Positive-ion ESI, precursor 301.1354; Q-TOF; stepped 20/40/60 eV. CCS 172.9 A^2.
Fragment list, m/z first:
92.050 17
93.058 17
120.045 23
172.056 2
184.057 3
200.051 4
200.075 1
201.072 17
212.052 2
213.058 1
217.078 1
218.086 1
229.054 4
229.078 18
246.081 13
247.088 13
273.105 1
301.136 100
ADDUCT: [M+H]+
FORMULA: C17H17FN2O2
SMILES: Cc1ncccc1C(=O)Nc1cc(F)ccc1OCC1CC1
